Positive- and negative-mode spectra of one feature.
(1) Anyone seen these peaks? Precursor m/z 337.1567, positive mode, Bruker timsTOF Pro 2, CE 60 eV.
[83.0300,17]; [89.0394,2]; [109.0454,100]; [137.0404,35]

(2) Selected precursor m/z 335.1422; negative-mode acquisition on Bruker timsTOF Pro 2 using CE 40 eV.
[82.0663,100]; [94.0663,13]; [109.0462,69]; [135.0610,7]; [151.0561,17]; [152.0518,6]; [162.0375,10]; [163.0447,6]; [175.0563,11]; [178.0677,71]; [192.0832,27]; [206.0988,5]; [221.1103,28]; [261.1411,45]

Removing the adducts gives 336.1494 from 337.1567 as [M+H]+; 336.1495 from 335.1422 as [M-H]-.
- What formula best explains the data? C17H21FN2O4
- Propose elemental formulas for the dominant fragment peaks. from the [M-H]- precursor, 261.1411 C15H18FN2O-, 221.1103 C12H14FN2O-, 178.0677 C10H9FNO-, 109.0462 C7H6F-, 82.0663 C5H8N-
- Best-matching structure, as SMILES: Cc1cc(F)ccc1C(=O)N1CCN(C2(C(=O)O)CCOC2)CC1
